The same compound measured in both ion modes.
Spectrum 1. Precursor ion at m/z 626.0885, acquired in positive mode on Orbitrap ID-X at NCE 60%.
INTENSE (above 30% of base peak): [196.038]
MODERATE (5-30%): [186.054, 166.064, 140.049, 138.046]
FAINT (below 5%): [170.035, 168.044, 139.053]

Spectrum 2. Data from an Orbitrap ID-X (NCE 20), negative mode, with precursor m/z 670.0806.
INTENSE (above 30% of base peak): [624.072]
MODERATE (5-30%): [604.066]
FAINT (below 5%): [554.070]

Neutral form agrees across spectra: 625.0812 from 626.0885 as [M+H]+; 625.0824 from 670.0806 as [M+HCOO]-.
Q: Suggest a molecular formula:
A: C26H17ClF9N3O3
Q: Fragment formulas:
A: from the [M+HCOO]- precursor, 624.072 C26H16ClF9N3O3-, 604.066 C26H15ClF8N3O3-
Q: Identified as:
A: Afoxolaner
Q: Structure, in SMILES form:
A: O=C(CNC(=O)c1ccc(C2=NOC(c3cc(Cl)cc(C(F)(F)F)c3)(C(F)(F)F)C2)c2ccccc12)NCC(F)(F)F
